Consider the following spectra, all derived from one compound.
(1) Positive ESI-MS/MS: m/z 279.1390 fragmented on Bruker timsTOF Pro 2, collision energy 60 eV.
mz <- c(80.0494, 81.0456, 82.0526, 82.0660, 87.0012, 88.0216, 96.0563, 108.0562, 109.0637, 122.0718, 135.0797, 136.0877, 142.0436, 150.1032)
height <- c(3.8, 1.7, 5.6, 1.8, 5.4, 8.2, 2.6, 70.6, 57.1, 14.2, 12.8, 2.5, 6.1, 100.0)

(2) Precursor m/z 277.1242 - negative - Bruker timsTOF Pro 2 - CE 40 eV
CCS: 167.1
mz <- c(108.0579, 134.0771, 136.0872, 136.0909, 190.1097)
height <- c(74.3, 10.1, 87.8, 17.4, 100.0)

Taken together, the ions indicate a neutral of 278.1317 from 279.1390 as [M+H]+, 278.1315 from 277.1242 as [M-H]-.
Question: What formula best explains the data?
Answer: C12H18N6S
Question: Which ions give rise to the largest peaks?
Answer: from the [M-H]- precursor, 136.0872 C7H10N3-, 108.0579 C5H6N3-
Question: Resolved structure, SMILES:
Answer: CCc1nsc(NCCc2nnc3n2CCCC3)n1
